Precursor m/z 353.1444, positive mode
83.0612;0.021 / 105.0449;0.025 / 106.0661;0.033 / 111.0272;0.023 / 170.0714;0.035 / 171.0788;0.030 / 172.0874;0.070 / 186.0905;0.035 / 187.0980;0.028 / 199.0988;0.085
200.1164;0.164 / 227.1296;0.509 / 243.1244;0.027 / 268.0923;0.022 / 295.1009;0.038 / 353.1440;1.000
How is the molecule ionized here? [M+H]+
What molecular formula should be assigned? C19H20N4OS
Give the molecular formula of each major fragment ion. 295.1009 C16H15N4S+, 227.1296 C13H15N4+, 199.0988 C11H11N4+, 172.0874 C10H10N3+, 170.0714 C10H8N3+
Compound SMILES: Cc1cc(N2CC(C)OC(c3ccsc3)C2)nc(-c2ccncc2)n1
Instrument: Bruker timsTOF Pro 2
Collision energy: 40 eV
